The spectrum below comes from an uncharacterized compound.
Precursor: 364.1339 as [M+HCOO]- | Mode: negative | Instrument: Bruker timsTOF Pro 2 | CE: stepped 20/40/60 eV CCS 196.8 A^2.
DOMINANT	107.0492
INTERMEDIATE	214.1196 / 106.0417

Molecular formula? C16H21N3O2S. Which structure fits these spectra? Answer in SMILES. Cc1nc(C(C)NC(=O)NCCOc2ccccc2C)cs1.
